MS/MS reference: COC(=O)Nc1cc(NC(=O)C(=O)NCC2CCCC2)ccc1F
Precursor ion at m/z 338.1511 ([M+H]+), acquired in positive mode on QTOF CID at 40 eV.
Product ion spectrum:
83.0859 / 19 (C6H11+); 98.0402 / 12; 105.0453 / 3; 110.0401 / 5 (C6H5FN+); 111.0475 / 3 (C6H6FN+); 125.0516 / 22 (C6H6FN2+); 151.0305 / 14 (C7H4FN2O+); 153.0463 / 100 (C7H6FN2O+); 163.0307 / 3 (C8H4FN2O+); 168.0456 / 8 (C8H7FNO2+); 179.0257 / 4 (C8H4FN2O2+); 183.0565 / 2 (C8H8FN2O2+); 185.0726 / 22 (C8H10FN2O2+); 195.0572 / 7 (C9H8FN2O2+); 196.0553 / 3
Collision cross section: 174.0
